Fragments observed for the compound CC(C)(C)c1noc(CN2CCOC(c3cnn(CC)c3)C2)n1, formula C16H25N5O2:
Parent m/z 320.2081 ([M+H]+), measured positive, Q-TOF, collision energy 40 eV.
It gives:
       m/z    rel_int
=====================
   194.130         55
   176.119          7
   164.119         10
   151.088          8
   150.103         24
   149.095          8
   148.088         10
   139.087          8
   137.105         14
   135.092          6
   123.093         52
   121.077         11
   109.077        100
    98.061          9
    95.061         15
    81.046         14
